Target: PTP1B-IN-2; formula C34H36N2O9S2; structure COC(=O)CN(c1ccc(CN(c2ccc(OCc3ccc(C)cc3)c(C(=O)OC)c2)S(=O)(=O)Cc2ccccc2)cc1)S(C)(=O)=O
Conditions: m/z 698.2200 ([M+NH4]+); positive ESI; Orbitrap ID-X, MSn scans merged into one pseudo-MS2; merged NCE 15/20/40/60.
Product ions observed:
>30%: 91.0542,105.0698 | 5-30%: 51.0230,65.0386,77.0386,79.0542,95.0491,104.0257,118.0652,150.0187,178.0865,270.1130
